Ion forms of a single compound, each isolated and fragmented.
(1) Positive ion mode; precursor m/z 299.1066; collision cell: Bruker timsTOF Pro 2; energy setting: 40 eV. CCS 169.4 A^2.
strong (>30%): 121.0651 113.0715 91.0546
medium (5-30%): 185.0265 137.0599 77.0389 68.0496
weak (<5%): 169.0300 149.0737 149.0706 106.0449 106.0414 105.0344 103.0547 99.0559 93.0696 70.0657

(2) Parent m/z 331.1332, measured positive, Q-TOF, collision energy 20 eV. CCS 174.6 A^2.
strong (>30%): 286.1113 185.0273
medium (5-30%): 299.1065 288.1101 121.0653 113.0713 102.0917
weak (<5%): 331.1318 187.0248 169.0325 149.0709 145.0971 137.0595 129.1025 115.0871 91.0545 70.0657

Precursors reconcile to 330.1255 from 299.1066 as [M+H-CH3OH]+; 330.1259 from 331.1332 as [M+H]+.
{"formula": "C14H22N2O5S", "fragments": "from the [M+H-CH3OH]+ precursor, 185.0265 C8H9O3S+, 121.0651 C8H9O+, 113.0715 C5H9N2O+, 91.0546 C7H7+, 77.0389 C6H5+", "smiles": "c1(C)cc(S(=O)(=O)N(CCOC)C(C)C(N)=O)ccc1OC"}
